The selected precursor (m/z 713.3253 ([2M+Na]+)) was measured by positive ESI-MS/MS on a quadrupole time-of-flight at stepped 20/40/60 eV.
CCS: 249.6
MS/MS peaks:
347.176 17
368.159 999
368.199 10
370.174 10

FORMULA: C18H23N3O4
